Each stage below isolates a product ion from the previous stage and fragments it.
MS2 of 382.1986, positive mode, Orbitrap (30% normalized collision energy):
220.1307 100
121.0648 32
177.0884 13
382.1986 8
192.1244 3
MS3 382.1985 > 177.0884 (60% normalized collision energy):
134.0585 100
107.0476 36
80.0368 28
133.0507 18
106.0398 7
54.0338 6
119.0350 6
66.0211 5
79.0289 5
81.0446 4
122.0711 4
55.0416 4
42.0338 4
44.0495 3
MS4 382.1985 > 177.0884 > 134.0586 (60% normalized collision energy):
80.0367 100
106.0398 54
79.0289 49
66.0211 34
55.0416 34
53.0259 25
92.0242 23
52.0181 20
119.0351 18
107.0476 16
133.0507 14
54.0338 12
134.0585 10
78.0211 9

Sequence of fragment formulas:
C19H24N7O2+ -(C12H15NO2)-> C7H9N6+ -(CH3N2)-> C6H6N4+
adduct	[M+H]+
formula	C19H23N7O2
smiles	COc1ccc(CCC(=O)N2CCN(c3ncnc4c3nnn4C)CC2)cc1
